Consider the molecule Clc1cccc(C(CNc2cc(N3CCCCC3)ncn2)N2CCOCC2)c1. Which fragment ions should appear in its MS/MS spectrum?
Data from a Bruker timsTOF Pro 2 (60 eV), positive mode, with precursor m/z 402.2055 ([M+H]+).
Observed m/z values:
# major (30-100%)
315.137 [C17H20ClN4+]
# moderate (5-30%)
84.081 [C5H10N+], 111.092 [C6H11N2+], 135.092, 154.042 [C8H9ClN+], 178.041 [C10H9ClN+], 203.037
CCS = 201.6
